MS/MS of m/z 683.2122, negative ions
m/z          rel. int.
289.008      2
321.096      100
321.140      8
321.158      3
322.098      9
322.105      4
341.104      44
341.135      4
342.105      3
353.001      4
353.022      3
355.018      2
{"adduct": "[2M-H]-", "formula": "C15H14F4N4O", "rdbe": "9", "instrument": "Bruker timsTOF Pro 2", "collision_energy": "20 eV", "ccs": "235.9"}
